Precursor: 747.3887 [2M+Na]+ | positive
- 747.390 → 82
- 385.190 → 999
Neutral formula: C23H26N2O2
What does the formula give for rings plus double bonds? 12
Instrument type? Bruker timsTOF Pro 2
Collision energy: 20 eV
Collision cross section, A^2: 277.3
